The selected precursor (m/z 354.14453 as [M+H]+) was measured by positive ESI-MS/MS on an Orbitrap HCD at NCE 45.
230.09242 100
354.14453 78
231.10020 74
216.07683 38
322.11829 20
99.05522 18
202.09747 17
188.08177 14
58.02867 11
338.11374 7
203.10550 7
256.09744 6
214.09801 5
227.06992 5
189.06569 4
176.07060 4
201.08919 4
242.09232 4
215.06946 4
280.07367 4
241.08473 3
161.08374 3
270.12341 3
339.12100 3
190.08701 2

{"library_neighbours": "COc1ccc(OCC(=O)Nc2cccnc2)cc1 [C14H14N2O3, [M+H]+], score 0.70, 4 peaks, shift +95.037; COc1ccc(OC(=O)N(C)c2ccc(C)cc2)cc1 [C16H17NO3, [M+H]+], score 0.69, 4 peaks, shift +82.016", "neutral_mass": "353.1376", "formula": "C19H19N3O4", "class": "Organoheterocyclic compounds > Diazines > Pyrimidines and pyrimidine derivatives", "smiles": "O(c1cccc(OC)c1)c1c(C)nc(N)nc1-c1ccc(OC)cc1O"}
